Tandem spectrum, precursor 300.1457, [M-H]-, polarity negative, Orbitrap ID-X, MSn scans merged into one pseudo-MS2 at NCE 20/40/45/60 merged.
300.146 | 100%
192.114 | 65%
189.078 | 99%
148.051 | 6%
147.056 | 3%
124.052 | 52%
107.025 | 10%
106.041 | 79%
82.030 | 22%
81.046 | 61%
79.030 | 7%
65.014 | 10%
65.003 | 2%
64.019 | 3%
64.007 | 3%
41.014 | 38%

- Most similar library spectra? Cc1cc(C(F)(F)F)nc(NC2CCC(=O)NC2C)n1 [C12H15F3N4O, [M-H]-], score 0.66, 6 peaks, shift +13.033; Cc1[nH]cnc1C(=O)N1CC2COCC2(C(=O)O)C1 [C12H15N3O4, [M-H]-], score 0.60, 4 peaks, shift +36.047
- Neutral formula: C15H19N5O2
- What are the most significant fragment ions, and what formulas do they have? 192.114 C10H14N3O-; 189.078 C9H9N4O-; 124.052 C5H6N3O-; 106.041 C5H4N3-; 81.046 C4H5N2-
- Present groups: amide, pyrazole, pyrimidine
- Propose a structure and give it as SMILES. Cc1cc(=O)nc(-n2ncc(C(=O)NC3CCCC3)c2C)[nH]1
